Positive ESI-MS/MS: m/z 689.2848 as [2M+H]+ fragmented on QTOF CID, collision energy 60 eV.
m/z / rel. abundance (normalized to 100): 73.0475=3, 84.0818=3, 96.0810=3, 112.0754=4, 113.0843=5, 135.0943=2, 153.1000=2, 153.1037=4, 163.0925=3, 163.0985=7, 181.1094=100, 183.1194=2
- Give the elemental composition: C16H17FN6O2
- What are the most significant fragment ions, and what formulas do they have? 112.0754 C6H10NO+; 96.0810 C6H10N+; 84.0818 C5H10N+
- Write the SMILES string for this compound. c1(-c2ccccc2F)noc(CN2CCC(O)(Cn3ccnn3)C2)n1
